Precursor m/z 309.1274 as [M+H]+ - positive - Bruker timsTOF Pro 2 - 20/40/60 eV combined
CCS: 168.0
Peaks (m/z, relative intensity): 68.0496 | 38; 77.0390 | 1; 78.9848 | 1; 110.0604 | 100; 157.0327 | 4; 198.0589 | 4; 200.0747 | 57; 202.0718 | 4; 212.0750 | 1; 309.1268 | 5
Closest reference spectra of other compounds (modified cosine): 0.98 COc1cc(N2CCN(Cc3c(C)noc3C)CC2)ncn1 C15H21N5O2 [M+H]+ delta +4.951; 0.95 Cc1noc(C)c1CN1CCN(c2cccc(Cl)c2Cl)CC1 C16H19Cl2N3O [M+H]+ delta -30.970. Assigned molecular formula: C15H20N2O3S. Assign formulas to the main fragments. 200.0747 C9H14NO2S+; 198.0589 C9H12NO2S+; 157.0327 C7H9O2S+; 110.0604 C6H8NO+; 68.0496 C4H6N+. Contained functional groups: sulfone, tertiary amine, benzene ring. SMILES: O=S(=O)(CCN(C)Cc1c(C)noc1C)c1ccccc1.
